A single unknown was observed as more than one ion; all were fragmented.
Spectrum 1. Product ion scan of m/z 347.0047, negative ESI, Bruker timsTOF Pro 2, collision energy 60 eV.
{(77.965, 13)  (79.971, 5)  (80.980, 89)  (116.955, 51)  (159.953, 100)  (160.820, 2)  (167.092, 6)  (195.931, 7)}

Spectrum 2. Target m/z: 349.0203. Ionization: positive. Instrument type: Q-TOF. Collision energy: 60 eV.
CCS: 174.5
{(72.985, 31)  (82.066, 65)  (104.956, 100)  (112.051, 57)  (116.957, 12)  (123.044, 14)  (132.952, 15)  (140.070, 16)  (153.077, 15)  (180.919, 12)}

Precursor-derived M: 348.0120 from 347.0047 as [M-H]-, 348.0130 from 349.0203 as [M+H]+.
{"formula": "C11H13ClN4O3S2", "fragments": "from the [M-H]- precursor, 195.931 C4H3ClNO2S2-; 167.092 C7H11N4O-; 159.953 C4H2NO2S2-; 80.980 C4HS-; 77.965 NO2S-", "smiles": "O=c1nc(C2CCN(S(=O)(=O)c3ccc(Cl)s3)CC2)[nH][nH]1"}
